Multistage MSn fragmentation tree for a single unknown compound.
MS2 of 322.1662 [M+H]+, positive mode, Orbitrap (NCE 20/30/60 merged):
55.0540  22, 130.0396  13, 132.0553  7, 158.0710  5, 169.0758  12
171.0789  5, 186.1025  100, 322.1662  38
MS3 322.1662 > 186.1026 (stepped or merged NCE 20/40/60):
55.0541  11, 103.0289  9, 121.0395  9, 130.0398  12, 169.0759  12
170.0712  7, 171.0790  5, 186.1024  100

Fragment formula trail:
C18H20N5O+ -(C7H8N2O)-> C11H12N3+
What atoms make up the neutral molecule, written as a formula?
C18H19N5O
Putative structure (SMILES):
C1CN(c2cnccc2C#N)CC1COc1ccc(C2CC2)nn1
